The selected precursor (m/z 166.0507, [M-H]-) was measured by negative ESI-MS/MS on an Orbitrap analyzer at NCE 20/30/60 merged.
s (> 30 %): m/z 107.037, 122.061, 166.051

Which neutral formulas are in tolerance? C6H11F2NS (-0.3 ppm), C8H9NO3 (-1.6 ppm). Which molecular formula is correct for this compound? C8H9NO3. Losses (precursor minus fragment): CO2 (carbon dioxide) to 122.061. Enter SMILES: CCc1c[nH]c(=O)c(C(=O)O)c1.
